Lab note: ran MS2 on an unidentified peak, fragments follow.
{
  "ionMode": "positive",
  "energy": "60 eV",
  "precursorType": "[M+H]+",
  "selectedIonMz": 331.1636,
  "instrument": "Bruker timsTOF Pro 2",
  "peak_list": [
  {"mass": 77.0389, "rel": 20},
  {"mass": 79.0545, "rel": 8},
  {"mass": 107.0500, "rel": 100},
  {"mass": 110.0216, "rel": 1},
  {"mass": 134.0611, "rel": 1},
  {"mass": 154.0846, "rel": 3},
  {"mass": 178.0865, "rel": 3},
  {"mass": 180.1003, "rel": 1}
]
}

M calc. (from [M+H]+): 331.1636 - 1.0073 = 330.1563 Da
10 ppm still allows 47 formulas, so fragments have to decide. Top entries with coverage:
C16H21F3N2O2 +2.5 ppm, 100%
C14H18N8O2 +3.2 ppm, 100%
C13H22N4O6 +7.2 ppm, 100%
Coverage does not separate C16H21F3N2O2 from C14H18N8O2; the formula is C16H21F3N2O2 (+2.5 ppm, RDBE 6).
Fragment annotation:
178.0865 C10H12NO2+, loss of C6H10F3N
154.0846 C6H11F3N+, loss of C10H11NO2
79.0545 C6H7+, loss of C10H15F3N2O2
77.0389 C6H5+, loss of C10H17F3N2O2; phenyl
Each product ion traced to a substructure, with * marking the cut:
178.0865 *CCN(*)C(=O)Cc1cccc(O)c1
154.0846 *N(CC(*)(C)C)CC(F)(F)F
79.0545 *c1cccc(*)c1
77.0389 *c1cccc(*)c1
Pretty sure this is CC1(C)CN(CC(F)(F)F)CCN1C(=O)Cc1cccc(O)c1 - formula checks out as C16H21F3N2O2.
